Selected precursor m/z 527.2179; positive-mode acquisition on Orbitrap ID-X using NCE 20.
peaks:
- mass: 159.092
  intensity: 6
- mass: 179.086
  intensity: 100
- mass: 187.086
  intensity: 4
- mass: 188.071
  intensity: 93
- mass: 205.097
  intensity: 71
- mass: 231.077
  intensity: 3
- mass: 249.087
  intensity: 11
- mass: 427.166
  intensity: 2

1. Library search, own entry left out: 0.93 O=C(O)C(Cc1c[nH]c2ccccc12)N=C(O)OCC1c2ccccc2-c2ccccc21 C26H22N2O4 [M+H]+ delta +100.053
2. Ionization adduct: [M+H]+
3. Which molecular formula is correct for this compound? C31H30N2O6
4. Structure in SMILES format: CC(C)(C)OC(=O)n1cc(CC(NC(=O)OCC2c3ccccc3-c3ccccc32)C(=O)O)c2ccccc21
5. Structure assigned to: Fmoc-D-Trp(Boc)-OH
